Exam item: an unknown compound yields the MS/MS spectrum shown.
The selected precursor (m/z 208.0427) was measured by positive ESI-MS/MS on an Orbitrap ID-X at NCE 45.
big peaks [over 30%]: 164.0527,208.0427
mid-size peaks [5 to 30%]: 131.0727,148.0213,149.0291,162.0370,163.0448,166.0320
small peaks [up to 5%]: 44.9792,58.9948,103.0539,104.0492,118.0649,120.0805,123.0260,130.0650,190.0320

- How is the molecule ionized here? [M+H]+
- Composition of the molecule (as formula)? C10H9NO2S
- Annotation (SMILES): Cc1ccnc2sc(C(=O)O)c(C)c12
